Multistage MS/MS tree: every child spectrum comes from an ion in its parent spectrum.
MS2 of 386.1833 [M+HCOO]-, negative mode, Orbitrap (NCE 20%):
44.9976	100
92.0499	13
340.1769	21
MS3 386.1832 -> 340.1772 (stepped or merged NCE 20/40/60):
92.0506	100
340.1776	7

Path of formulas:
C19H24N5O4- -(CH2O2)-> C18H22N5O2-
1. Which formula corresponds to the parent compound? C18H23N5O2
2. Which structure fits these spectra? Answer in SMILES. C1C(NC(=O)Cc2cccnc2)CCN1c1nccnc1OCCC
3. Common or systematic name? N-[1-(3-PROPOXYPYRAZIN-2-YL)PYRROLIDIN-3-YL]-2-(PYRIDIN-3-YL)ACETAMIDE
